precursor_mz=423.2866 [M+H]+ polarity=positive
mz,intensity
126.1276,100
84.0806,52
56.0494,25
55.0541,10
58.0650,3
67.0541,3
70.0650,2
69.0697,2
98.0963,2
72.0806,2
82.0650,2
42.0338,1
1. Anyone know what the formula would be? C24H34N6O
2. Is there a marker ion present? 84.0806 = tetrahydropyridinium (piperidine type)
3. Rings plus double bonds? 11
4. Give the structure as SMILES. CC(C)N1CCC(N2CCCN(c3cccc(C(=O)Nc4ccncc4)n3)CC2)CC1
5. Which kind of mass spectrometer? Orbitrap ID-X
6. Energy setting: NCE 60%
